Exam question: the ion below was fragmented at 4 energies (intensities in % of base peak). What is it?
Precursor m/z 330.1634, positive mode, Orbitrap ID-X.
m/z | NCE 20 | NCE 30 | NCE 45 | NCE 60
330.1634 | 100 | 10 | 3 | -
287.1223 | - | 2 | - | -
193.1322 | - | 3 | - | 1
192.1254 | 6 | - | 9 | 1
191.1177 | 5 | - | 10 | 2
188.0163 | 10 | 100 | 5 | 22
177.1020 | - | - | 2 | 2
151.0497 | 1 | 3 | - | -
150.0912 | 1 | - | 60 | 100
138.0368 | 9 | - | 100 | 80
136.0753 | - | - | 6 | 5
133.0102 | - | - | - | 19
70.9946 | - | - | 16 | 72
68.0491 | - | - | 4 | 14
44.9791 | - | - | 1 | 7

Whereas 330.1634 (C18H24N3OS+) is the most intense fragment under gentle conditions, 150.0912 (C9H12NO+) prevails under harsh ones.
Question: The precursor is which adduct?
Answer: [M+H]+
Question: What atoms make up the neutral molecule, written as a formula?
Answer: C18H23N3OS
Question: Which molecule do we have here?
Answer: 1-[(2-cyclopropyl-1,3-thiazol-4-yl)methyl]-4-(3-methoxyphenyl)piperazine
Question: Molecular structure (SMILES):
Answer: COc1cccc(N2CCN(Cc3csc(C4CC4)n3)CC2)c1
